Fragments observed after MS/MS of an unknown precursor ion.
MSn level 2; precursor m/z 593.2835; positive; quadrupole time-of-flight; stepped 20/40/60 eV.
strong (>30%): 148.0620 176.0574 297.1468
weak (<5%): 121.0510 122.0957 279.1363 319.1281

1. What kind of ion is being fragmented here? [2M+H]+
2. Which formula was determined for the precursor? C30H33N12O2+
3. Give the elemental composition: C15H16N6O
4. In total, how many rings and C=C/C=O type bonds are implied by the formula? 11
5. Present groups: amide, benzene ring
6. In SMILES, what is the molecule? CCc1ccccc1NC(=O)CNc1nccn2cnnc12
7. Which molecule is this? N-(2-ethylphenyl)-2-({[1,2,4]triazolo[4,3-a]pyrazin-8-yl}amino)acetamide
